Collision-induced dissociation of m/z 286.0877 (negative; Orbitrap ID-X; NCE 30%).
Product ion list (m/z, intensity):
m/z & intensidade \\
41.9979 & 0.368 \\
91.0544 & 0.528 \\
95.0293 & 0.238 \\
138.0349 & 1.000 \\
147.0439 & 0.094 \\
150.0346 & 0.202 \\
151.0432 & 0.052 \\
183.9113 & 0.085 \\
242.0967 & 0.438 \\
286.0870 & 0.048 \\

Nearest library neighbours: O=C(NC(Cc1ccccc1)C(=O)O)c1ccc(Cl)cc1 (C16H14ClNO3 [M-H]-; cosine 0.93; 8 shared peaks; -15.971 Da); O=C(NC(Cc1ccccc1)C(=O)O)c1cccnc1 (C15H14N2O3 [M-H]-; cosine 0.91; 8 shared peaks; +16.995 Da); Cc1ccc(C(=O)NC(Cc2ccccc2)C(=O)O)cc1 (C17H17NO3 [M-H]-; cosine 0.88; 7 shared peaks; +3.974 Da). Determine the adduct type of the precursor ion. [M-H]-. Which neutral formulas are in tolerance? C19H13NO2 (+1.2 ppm), C11H23ClFNS2 (+1.8 ppm), C16H14FNO3 (-2.8 ppm), C10H22ClNO4S (-2.9 ppm); 19 CHNOPSFCl formulas within 5 ppm. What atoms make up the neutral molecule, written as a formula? C16H14FNO3. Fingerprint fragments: 41.9979 = cyanate. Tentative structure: O=C(NC(Cc1ccccc1)C(=O)O)c1ccc(F)cc1.
